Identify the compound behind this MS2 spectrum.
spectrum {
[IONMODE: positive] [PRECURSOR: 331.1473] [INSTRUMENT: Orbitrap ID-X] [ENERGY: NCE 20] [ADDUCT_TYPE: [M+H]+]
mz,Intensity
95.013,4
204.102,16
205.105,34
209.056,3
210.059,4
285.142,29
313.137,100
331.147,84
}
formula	C18H22N2O2S
smiles	CCCC1CC(C)(c2csc(Nc3ccc(C)cc3)n2)OC1=O
